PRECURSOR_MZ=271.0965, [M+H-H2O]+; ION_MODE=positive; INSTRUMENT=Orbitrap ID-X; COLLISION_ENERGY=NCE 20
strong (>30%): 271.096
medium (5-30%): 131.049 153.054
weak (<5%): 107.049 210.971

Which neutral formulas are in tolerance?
C16H16O5 (+0.1 ppm), C14H18F2O2S (+0.8 ppm), C11H16F4O4 (+4.6 ppm); 21 CHNOPSFCl formulas within 5 ppm
Candidate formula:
C16H16O5
Which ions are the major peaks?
153.054 C8H9O3+, 131.049 C9H7O+, 107.049 C7H7O+
What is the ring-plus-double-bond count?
9
Biosynthetic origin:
Shikimates and Phenylpropanoids / Flavonoids
Q: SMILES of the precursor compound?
COc1cc(O)cc(O)c1CCC(=O)c1ccc(O)cc1
What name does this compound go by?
Loureirin D
Producer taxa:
Dracaena cochinchinensis
